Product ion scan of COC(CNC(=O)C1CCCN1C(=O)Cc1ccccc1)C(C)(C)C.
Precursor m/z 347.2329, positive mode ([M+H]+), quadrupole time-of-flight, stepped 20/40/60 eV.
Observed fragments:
#m/z (Th)|height|annotation
70.065|100|C4H8N+
91.054|34|C7H7+
125.015|5|
126.092|5|C7H12NO+
128.062|4|
129.070|10|
143.086|6|
143.118|4|C7H15N2O+
144.094|12|
151.031|5|
179.062|16|
181.060|7|
188.107|88|C12H14NO+
216.102|79|C13H14NO2+
229.191|7|C12H25N2O2+
315.207|9|C19H27N2O2+
347.233|10|C20H31N2O3+
